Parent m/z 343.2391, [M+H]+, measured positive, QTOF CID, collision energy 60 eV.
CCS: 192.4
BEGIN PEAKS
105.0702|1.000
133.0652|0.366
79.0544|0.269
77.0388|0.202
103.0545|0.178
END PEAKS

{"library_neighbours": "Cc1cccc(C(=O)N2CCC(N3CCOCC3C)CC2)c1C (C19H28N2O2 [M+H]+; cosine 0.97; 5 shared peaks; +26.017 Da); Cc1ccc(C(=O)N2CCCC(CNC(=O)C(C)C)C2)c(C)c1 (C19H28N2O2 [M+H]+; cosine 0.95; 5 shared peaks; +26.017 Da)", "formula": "C21H30N2O2", "groups": "amide; benzene ring; piperidine", "smiles": "Cc1ccc(C(=O)N2CCC(NC(=O)C3CCCCC3)CC2)c(C)c1"}
